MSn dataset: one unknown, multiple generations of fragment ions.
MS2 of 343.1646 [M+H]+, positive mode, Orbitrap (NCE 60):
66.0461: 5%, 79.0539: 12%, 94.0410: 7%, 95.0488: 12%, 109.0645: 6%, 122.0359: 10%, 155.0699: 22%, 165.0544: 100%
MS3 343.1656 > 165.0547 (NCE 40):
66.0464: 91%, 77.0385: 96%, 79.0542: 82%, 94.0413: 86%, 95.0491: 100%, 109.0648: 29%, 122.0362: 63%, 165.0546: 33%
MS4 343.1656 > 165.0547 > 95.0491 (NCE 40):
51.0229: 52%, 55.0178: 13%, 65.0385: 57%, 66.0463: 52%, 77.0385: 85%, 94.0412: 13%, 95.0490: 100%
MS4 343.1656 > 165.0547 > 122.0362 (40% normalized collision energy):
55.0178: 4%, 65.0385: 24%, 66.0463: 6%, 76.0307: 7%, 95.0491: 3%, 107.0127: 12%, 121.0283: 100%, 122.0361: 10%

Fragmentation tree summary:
C19H23N2O4+ -(C10H14N2O)-> C9H9O3+ -(C3H2O2)-> C6H7O+
C19H23N2O4+ -(C10H14N2O)-> C9H9O3+ -(C2H3O)-> C7H6O2+
Formula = C19H22N2O4
Smiles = COc1ccc(C(=O)NCC(=O)Nc2cc(C)cc(C)c2)cc1OC
